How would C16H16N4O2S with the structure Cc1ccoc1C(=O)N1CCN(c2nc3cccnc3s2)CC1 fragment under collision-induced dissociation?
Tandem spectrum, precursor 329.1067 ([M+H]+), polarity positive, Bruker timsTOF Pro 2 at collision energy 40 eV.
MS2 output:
107.0497	3.0
109.0290	100.0 C6H5O2+
151.0329	2.0
152.0709	2.4 C8H10NO2+
178.0437	6.2 C8H8N3S+
178.0866	29.1 C10H12NO2+
329.1075	7.1 C16H17N4O2S+
